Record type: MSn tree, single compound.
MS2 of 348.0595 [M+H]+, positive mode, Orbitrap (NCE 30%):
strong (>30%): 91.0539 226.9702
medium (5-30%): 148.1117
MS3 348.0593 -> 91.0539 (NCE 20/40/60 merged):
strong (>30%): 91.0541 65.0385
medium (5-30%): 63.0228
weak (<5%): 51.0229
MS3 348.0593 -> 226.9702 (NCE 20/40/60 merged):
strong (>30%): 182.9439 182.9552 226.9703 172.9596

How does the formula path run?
C17H19BrNO2+ -(C10H12BrNO2)-> C7H7+
C17H19BrNO2+ -(C8H11N)-> C9H8BrO2+
Based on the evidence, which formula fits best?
C17H18BrNO2
Compound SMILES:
CN(CCOC(=O)c1cccc(Br)c1)Cc1ccccc1
